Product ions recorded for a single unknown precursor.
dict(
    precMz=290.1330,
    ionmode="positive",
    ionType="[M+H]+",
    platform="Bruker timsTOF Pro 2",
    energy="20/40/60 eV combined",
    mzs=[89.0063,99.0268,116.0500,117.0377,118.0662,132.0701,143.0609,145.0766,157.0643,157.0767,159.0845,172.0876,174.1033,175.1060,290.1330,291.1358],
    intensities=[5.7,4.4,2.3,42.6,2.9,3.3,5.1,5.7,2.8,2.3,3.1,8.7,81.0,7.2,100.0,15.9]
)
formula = C15H19N3OS
smiles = c1(C)cccc2c(N(C)C3CCS(=O)CC3)ncnc12
name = 4-[methyl(8-methylquinazolin-4-yl)amino]-1lambda4-thian-1-one
